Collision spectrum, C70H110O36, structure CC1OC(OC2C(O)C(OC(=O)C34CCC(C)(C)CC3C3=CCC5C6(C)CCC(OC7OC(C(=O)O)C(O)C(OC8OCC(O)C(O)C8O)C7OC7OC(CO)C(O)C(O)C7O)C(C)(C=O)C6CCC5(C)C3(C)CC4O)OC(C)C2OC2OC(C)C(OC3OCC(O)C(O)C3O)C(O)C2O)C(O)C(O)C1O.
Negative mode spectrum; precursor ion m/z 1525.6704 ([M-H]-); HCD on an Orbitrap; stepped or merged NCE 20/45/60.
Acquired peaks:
71.013[576] "C3H3O2-",
101.024[769] "C4H5O3-",
113.024[999] "C5H5O3-",
469.331[635]
